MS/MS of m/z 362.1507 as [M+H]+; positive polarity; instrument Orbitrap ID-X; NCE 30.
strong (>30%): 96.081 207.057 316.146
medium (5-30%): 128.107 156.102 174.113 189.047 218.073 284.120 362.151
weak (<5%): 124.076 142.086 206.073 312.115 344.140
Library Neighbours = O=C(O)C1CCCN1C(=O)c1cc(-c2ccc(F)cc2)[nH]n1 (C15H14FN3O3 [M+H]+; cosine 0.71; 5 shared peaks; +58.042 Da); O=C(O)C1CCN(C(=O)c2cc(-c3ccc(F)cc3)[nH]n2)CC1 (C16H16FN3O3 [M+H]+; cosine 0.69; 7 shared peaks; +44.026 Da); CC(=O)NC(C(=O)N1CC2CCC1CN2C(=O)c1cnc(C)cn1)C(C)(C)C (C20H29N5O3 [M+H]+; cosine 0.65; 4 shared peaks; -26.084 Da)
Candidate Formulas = C18H20FN3O4 (-1.0 ppm), C14H24F4NO3P (+1.2 ppm), C9H22F2N7O4P (-1.3 ppm), C14H29Cl2NO5 (+3.2 ppm), C13H29ClNO6P (+3.7 ppm); 41 CHNOPSFCl formulas within 5 ppm
Formula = C18H20FN3O4
Groups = carboxylic acid, amide, methoxy, benzene ring, piperidine, pyrazole, aryl fluoride
Smiles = COCC1(C(=O)O)CCN(C(=O)c2cc(-c3ccc(F)cc3)n[nH]2)CC1
